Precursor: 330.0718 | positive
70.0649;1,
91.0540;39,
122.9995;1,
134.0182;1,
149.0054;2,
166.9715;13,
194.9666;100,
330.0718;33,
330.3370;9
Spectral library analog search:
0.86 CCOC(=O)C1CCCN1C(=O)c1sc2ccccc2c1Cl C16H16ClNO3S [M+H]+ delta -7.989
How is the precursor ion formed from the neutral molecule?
[M+H]+
Formula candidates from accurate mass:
C11H7F4N7O (-0.9 ppm), C18H16ClNOS (+1.2 ppm), C17H16NO2PS (+1.8 ppm); 40 CHNOPSFCl formulas within 5 ppm
Best-fit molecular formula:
C18H16ClNOS
Fragment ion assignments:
194.9666 C9H4ClOS+, 166.9715 C8H4ClS+, 91.0540 C7H7+
Tentative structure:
O=C(NCCCc1ccccc1)c1sc2ccccc2c1Cl
Which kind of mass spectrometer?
Orbitrap ID-X
Collision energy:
NCE 20/30/60 merged
